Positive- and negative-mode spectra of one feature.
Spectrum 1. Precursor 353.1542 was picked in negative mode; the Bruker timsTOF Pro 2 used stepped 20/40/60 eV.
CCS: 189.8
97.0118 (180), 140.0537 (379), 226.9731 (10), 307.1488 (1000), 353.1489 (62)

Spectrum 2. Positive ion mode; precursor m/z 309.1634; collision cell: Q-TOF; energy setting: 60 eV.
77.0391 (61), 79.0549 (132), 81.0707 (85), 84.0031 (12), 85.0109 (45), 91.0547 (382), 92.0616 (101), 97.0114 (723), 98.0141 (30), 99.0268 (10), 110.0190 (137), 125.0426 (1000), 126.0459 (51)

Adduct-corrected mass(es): 308.1560 from 353.1542 as [M+HCOO]-; 308.1561 from 309.1634 as [M+H]+.
Provide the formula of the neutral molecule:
C16H24N2O2S
MS2 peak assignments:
from the [M+H]+ precursor, 125.0426 C7H9S+, 110.0190 C6H6S+, 97.0114 C5H5S+, 91.0547 C7H7+, 79.0549 C6H7+
In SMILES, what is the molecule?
Cc1ccc(C(C)NC(=O)NC2CCOC(C3CC3)C2)s1
